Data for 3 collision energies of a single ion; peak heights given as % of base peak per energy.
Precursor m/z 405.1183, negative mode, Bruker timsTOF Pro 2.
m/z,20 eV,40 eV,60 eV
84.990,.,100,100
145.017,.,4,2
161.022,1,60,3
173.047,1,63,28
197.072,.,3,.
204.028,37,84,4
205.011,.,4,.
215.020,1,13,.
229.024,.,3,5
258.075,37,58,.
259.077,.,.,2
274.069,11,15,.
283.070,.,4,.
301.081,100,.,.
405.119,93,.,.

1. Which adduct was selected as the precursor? [M-H]-
2. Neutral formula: C19H17F3N4O3
3. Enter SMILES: CC(C)C(NC(=O)c1ccc(OC(F)(F)F)cc1)c1nc(-c2ccncc2)no1
